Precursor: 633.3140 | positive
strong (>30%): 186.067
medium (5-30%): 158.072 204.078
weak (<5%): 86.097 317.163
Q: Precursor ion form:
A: [2M+H]+
Q: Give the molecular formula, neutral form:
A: C16H20N4O3
Q: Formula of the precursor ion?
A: C32H41N8O6+
Q: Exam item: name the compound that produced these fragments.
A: 1-[(propan-2-yl)carbamoyl]ethyl 3-(5-methyl-1H-1,2,4-triazol-3-yl)benzoate
Q: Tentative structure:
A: Cc1nc(-c2cccc(C(=O)OC(C)C(=O)NC(C)C)c2)n[nH]1
Q: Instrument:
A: Bruker timsTOF Pro 2
Q: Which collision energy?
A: 60 eV
Q: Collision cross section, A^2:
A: 246.7
